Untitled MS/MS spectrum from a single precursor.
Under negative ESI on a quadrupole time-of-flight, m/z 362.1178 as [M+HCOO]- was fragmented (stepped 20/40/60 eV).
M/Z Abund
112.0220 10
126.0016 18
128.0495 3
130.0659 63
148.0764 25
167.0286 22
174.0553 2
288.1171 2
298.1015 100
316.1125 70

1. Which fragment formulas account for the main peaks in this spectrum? 316.1125 C16H18N3O2S-, 298.1015 C16H16N3OS-, 167.0286 C7H7N2OS-, 148.0764 C9H10NO-, 130.0659 C9H8N-
2. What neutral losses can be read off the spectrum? CH2O2 (formic acid from the adduct) to 316.1125
3. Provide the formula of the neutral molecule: C16H19N3O2S
4. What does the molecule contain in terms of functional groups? alcohol; urea; benzene ring; thiazole
5. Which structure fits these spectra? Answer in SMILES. N(C(=O)NCc1sc(C)nc1C)C1c2ccccc2CC1O
6. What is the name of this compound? 3-[(2,4-dimethyl-1,3-thiazol-5-yl)methyl]-1-[(1S,2R)-2-hydroxy-2,3-dihydro-1H-inden-1-yl]urea
